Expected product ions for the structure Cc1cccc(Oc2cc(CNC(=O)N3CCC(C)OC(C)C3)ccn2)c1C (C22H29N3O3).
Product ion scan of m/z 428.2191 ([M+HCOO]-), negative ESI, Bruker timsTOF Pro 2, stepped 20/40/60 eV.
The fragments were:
84.0813: 2% = C5H10N-, 121.0660: 8% = C8H9O-, 198.0925: 14% = C13H12NO-, 253.0984: 39% = C15H13N2O2-, 382.2140: 100% = C22H28N3O3-
CCS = 202.1
